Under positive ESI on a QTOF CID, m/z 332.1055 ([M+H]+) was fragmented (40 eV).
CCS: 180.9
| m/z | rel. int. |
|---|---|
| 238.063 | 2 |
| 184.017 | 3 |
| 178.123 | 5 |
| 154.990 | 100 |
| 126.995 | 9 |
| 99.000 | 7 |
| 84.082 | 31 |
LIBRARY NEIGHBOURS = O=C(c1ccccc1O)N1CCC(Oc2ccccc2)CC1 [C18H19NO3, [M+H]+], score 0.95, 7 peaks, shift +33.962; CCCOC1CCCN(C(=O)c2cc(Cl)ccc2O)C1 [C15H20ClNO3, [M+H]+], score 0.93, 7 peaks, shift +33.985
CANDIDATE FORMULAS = C19H13F4N (-0.6 ppm), C18H18ClNO3 (+2.1 ppm), C19H13N3O3 (+7.6 ppm), C11H23ClNO6P (+9.3 ppm); 66 CHNOPSFCl formulas within 10 ppm
FORMULA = C18H18ClNO3
PRECURSOR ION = C18H19ClNO3+
SMILES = O=C(c1cc(Cl)ccc1O)N1CCC(Oc2ccccc2)CC1
